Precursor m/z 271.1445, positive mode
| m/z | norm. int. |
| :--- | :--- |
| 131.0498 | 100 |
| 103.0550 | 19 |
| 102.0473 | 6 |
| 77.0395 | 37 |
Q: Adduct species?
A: [M+H]+
Q: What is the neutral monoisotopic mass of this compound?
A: 270.1368
Q: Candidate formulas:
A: C16H18N2O2 (+1.5 ppm), C10H24Cl2N4 (-2.1 ppm), C13H22ClF3 (+3.7 ppm), C11H18F4N2O (+6.3 ppm); 20 CHNOPSFCl formulas within 10 ppm
Q: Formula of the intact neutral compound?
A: C16H18N2O2
Q: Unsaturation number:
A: 9
Q: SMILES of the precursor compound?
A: CCC(C#N)(CC)C(=O)NCc1cccc2occc12
Q: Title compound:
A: N-[(1-benzofuran-4-yl)methyl]-2-cyano-2-ethylbutanamide
Q: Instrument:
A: Bruker timsTOF Pro 2
Q: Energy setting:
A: 60 eV
Q: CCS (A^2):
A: 161.6
